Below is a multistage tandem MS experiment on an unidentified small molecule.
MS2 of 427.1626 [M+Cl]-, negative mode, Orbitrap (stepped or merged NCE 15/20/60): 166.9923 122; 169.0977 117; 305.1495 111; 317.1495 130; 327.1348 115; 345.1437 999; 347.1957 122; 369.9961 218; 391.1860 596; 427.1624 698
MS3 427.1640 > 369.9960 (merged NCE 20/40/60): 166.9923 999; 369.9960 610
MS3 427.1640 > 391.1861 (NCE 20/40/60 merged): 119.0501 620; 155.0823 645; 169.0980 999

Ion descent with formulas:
C20H28ClN2O6- -(ClH)-> C20H27N2O6-
Question: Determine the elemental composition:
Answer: C20H28N2O6
Question: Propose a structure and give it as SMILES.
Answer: CCOC(=O)C1OC1C(=O)NC(CC(C)C)C(=O)NCCc1ccc(O)cc1
Question: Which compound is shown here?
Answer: JPM-OEt
